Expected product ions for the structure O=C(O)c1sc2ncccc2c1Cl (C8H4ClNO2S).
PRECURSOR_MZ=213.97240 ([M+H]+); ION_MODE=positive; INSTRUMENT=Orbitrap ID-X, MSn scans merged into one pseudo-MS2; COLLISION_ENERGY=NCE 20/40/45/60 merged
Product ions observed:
+++, above 30% of base peak:
135.01363 [C7H5NS+]; 169.98263 [C7H5ClNS+]; 213.97256 [C8H5ClNO2S+]
++, 5-30%:
63.02284; 91.04156; 108.00273; 126.01038; 134.00584 [C7H4NS+]
+, below 5%:
44.97935; 68.97925; 81.98709; 84.00272; 90.03373; 106.99490; 142.97168
